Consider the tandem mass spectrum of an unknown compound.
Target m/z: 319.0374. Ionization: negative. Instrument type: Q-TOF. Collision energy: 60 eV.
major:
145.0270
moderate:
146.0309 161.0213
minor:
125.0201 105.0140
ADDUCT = [M-H]-
NEUTRAL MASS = 320.0442
PRECURSOR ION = C12H10F3N2O3S-
FRAGMENTS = 145.0270 C7H4F3-
FORMULA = C12H11F3N2O3S
RDBE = 7
GROUPS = sulfonamide; benzene ring; trifluoromethyl
SMILES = Cc1noc(C)c1NS(=O)(=O)c1cccc(C(F)(F)F)c1
